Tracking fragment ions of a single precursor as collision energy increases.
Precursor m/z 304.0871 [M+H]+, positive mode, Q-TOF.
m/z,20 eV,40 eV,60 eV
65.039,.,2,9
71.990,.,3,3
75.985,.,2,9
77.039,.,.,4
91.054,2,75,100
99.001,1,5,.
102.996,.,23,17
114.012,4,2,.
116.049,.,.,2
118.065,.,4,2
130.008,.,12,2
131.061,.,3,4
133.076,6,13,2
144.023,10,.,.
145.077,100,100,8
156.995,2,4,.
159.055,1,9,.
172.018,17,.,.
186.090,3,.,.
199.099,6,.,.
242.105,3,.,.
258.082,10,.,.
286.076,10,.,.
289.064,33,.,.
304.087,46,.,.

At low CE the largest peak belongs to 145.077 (C9H9N2+); by high CE, 91.054 (C7H7+) is largest.
Neutral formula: C13H13N5O2S. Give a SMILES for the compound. n1(Cc2nc(-c3cccc(C)c3)no2)cnnc1S(C)=O.
